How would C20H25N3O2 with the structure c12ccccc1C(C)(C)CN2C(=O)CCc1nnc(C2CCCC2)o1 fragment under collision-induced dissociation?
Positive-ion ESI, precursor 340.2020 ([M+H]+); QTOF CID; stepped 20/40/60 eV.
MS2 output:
strong (>30%): 193.098 [C10H13N2O2+] 340.203 [C20H26N3O2+]
medium (5-30%): 100.040 94.066 [C6H8N+] 125.035 [C5H5N2O2+]
weak (<5%): 148.113 [C10H14N+] 72.045 [C3H6NO+] 132.081 [C9H10N+] 106.066 [C7H8N+] 82.029 [C4H4NO+]
